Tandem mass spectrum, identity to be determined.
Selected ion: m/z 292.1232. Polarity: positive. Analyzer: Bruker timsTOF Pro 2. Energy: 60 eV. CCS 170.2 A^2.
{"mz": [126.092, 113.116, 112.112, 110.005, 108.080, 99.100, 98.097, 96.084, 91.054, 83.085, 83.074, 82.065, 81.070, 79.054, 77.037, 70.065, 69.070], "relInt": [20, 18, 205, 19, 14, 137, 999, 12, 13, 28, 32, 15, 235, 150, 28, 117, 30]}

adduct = [M+H]+
fragments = 112.112 C7H14N+, 98.097 C6H12N+, 81.070 C6H9+, 79.054 C6H7+, 70.065 C4H8N+
formula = C13H17N5OS
groups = amide; thiophene
smiles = O=C(Cn1nnc(-c2cccs2)n1)N1CCCCCC1
